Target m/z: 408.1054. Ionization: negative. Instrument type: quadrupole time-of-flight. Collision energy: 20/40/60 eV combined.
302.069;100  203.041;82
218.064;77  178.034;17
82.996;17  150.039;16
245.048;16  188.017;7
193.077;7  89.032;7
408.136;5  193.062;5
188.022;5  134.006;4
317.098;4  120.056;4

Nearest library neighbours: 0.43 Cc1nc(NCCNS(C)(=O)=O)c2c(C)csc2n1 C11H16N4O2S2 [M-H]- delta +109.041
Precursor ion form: [M+HCOO]-
Formula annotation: C17H21N3O2S2
rdbe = 9
Assigned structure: CSc1ccc(CN(C)C(=O)CC(NC(N)=O)c2cccs2)cc1
